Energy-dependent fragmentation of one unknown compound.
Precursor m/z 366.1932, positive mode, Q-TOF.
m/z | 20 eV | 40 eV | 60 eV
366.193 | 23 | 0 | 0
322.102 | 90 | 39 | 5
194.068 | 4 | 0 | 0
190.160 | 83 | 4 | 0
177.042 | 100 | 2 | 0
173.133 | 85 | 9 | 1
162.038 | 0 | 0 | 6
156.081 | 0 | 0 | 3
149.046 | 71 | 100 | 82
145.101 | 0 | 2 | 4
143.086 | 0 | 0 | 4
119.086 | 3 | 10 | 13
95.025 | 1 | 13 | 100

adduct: [M+H]+
formula: C20H23N5O2
smiles: O=C(Cn1ncn2nccc2c1=O)N1CCCCC1c1cccc(C)c1C
